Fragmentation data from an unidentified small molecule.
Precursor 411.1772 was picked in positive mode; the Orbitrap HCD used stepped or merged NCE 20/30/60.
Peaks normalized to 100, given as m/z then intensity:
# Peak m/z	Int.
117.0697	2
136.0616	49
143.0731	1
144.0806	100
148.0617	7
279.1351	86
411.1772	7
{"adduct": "[M+H]+", "neutral_mass": "410.1703", "precursor_ion": "C20H23N6O4+", "fragments": "279.1351 C15H15N6+; 144.0806 C10H10N+; 136.0616 C5H6N5+", "neutral_losses": "C5H8O4 (an anhydropentose) to 279.1351", "diagnostic_ions": "136.0616 = protonated adenine", "formula": "C20H22N6O4", "rdbe": "13", "groups": "alcohol; aniline nitrogen; benzene ring; indole; imidazole; pyrimidine", "name": "A2AR-agonist-1", "smiles": "c12ncn(C3OC(CO)C(O)C3O)c1ncnc2NCCc1c[nH]c2ccccc12"}
